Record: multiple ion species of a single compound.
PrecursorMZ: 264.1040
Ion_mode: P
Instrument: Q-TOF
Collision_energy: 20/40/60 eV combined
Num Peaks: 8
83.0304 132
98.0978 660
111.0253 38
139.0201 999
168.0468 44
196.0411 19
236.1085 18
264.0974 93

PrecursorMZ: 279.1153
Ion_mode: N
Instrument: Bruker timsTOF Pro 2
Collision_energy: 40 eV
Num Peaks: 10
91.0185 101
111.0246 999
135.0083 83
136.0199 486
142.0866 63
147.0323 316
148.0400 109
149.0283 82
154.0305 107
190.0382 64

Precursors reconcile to 280.1233 from 264.1040 as [M+H-NH3]+; 280.1226 from 279.1153 as [M-H]-.
1. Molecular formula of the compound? C14H17FN2O3
2. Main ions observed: from the [M-H]- precursor, 154.0305 C7H5FNO2-; 148.0400 C8H6NO2-; 147.0323 C8H5NO2-; 136.0199 C7H3FNO-; 111.0246 C6H4FO-
3. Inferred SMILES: NC(=O)CN(C(=O)c1c(O)cccc1F)C1CCCC1
